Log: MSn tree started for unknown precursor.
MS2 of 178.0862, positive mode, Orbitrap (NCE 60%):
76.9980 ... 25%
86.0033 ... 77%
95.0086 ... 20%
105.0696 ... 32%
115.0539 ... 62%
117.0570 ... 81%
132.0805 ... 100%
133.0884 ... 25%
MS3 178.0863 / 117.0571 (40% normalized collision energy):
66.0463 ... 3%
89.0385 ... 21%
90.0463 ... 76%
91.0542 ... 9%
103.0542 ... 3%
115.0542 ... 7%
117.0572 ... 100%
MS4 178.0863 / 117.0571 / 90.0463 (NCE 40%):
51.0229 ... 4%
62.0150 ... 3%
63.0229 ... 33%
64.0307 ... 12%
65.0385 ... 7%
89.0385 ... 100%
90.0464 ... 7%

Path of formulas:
C10H12NO2+, minus C2H5O2 gives C8H7N+, minus CHN gives C7H6+
{"adduct": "[M+H]+", "formula": "C10H11NO2", "smiles": "O=C(O)Cc1ccc2c(c1)NCC2"}
